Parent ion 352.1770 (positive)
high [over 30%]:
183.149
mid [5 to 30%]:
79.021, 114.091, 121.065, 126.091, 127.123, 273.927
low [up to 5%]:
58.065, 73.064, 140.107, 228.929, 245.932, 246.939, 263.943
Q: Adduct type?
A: [M+H]+
Q: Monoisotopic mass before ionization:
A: 351.1714
Q: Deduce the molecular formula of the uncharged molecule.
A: C18H26ClN3O2
Q: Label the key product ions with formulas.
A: 183.149 C10H19N2O+, 140.107 C8H14NO+, 127.123 C7H15N2+, 126.091 C7H12NO+, 121.065 C8H9O+, 114.091 C6H12NO+
Q: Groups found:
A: amide; tertiary amine; benzene ring; aryl chloride
Q: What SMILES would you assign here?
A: CCC(=O)N1CCCN(C(C)C(=O)Nc2cccc(Cl)c2C)CC1
Q: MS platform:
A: Orbitrap ID-X
Q: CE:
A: NCE 30%
